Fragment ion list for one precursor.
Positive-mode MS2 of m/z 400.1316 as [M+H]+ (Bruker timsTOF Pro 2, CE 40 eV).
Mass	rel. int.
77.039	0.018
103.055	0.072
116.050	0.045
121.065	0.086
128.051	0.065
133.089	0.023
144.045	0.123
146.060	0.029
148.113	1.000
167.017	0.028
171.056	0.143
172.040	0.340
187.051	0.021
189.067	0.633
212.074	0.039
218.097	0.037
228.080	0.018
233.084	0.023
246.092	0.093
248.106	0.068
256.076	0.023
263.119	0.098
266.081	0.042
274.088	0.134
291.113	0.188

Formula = C20H21N3O4S
Smiles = CC(NC(=O)c1cc(O)nc2ccccc12)c1ccc(S(=O)(=O)N(C)C)cc1
